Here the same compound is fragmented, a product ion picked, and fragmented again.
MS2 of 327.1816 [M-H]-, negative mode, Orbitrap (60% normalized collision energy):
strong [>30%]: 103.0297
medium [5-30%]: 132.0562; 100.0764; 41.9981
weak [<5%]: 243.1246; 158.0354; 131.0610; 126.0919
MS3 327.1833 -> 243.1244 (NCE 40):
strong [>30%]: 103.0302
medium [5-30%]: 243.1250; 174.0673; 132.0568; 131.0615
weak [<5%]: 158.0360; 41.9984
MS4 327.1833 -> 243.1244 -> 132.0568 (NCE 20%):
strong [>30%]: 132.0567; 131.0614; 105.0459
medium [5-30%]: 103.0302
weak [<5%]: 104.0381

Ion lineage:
C18H23N4O2- -(C5H8O)-> C13H15N4O- -(C6H9NO)-> C7H6N3-
Formula	C18H24N4O2
Smiles	CCC(C)C(=O)N1CCCC(C(=O)NCc2ccnc(C#N)c2)C1
